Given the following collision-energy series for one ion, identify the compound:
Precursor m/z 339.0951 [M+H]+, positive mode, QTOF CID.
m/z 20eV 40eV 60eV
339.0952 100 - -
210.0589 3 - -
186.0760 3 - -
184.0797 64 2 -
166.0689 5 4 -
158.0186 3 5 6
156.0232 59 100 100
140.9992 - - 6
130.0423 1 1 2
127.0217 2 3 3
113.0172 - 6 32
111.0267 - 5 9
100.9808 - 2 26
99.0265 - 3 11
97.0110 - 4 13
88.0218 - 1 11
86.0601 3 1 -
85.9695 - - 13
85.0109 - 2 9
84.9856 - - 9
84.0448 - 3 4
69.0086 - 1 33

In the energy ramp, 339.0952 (C14H19N4O2S2+) starts as the base peak and 156.0232 (C5H6N3OS+) ends as it.
Major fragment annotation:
184.0797 C9H14NOS+; 156.0232 C5H6N3OS+; 113.0172 C4H5N2S+; 99.0265 C5H7S+; 97.0110 C5H5S+; 69.0086 C2HN2O+
State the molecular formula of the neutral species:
C14H18N4O2S2
Enter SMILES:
CCc1nnc(NC(=O)N2CC(C)OC(c3ccsc3)C2)s1
